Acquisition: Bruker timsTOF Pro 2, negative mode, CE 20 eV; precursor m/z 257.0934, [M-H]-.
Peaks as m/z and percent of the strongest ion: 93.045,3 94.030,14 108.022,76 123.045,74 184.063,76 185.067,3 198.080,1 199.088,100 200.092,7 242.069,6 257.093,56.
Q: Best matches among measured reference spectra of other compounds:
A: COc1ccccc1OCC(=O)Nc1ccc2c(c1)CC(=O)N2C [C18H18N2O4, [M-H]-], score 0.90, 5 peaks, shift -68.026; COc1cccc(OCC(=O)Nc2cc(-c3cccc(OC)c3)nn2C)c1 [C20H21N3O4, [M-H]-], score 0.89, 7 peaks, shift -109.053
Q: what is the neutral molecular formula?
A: C14H14N2O3
Q: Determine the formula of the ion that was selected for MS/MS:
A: C14H13N2O3-
Q: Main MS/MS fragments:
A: 242.069 C13H10N2O3-, 199.088 C12H11N2O-, 123.045 C7H7O2-, 108.022 C6H4O2-
Q: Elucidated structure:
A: COc1ccc(OCC(=O)Nc2cccnc2)cc1
